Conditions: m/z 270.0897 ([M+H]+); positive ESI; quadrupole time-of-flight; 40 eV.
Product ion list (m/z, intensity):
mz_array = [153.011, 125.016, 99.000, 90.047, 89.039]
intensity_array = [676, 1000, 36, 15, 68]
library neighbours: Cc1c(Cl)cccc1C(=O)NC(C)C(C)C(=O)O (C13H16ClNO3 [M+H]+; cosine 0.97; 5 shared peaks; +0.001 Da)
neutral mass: 269.0819
formula: C13H16ClNO3
groups: carboxylic acid; amide; benzene ring; aryl chloride
smiles: Cc1c(Cl)cccc1C(=O)NC(C(=O)O)C(C)C
name: (2S)-2-[(3-chloro-2-methylphenyl)formamido]-3-methylbutanoic acid
